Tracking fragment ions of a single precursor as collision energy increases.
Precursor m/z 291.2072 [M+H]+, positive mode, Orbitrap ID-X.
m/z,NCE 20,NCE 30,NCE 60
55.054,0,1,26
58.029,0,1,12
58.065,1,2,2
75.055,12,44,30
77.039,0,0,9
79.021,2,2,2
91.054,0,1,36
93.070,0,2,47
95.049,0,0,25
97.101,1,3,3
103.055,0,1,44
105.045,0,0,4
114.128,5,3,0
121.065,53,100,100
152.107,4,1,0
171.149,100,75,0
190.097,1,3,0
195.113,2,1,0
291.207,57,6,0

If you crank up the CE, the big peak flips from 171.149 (C9H19N2O+) to 121.065 (C8H9O+).
- Which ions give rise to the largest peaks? 171.149 C9H19N2O+, 121.065 C8H9O+, 103.055 C8H7+, 95.049 C6H7O+, 93.070 C7H9+, 91.054 C7H7+, 75.055 C2H7N2O+, 58.029 C2H4NO+
- What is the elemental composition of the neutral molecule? C17H26N2O2
- Connectivity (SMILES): CC(c1cccc(O)c1)N(C)C(=O)NC1CCCCCC1
